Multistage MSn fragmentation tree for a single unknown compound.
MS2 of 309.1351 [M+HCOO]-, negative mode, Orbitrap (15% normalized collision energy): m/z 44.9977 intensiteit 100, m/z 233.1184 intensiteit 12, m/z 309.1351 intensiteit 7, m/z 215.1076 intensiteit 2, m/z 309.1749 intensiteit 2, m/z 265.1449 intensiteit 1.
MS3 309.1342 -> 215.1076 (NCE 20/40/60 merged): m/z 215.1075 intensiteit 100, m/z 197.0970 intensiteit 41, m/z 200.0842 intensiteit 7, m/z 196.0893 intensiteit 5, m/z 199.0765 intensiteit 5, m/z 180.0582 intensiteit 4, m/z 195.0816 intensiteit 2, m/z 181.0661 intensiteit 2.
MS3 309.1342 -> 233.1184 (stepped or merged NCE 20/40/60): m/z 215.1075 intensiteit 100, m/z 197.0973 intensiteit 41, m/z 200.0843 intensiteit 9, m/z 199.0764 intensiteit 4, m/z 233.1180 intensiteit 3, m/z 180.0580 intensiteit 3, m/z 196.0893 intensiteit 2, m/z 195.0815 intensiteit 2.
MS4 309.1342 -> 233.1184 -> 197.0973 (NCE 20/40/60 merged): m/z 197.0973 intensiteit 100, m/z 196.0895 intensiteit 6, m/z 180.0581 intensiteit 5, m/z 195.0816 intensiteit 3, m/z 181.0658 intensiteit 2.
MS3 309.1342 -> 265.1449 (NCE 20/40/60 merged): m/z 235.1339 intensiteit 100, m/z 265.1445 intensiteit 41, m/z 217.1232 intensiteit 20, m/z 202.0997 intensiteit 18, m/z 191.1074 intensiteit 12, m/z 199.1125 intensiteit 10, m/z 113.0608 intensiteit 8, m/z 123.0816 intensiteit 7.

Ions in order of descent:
C16H21O6- -(C2H6O4)-> C14H15O2-
C16H21O6- -(C2H4O3)-> C14H17O3- -(H4O2)-> C14H13O-
C16H21O6- -(CO2)-> C15H21O4-
1. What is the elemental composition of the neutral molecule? C15H20O4
2. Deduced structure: CC1=C2C(=CC(C)(CO)C2O)C(=O)C(C)(O)C12CC2
3. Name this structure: (3S,6S,7R)-illudin S
